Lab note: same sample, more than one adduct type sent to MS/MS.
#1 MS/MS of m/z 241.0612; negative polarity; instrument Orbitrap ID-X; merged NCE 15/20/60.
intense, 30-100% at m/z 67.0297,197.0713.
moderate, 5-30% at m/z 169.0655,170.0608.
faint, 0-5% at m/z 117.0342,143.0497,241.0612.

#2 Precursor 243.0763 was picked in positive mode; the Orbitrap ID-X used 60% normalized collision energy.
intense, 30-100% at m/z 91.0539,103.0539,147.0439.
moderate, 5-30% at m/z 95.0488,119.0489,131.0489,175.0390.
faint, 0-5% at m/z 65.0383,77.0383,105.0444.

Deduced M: 242.0685 from 241.0612 as [M-H]-, 242.0690 from 243.0763 as [M+H]+.
{"formula": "C13H10N2O3", "fragments": "from the [M-H]- precursor, 197.0713 C12H9N2O-, 67.0297 C3H3N2-", "smiles": "O=C(O)c1oc2ccccc2c1Cn1cccn1"}
